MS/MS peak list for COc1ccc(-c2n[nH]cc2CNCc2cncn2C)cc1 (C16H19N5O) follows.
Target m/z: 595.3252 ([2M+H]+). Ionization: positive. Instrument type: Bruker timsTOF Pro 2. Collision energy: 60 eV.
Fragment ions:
strong (>30%): 83.0608 298.1654
medium (5-30%): 187.0861
weak (<5%): 216.1128
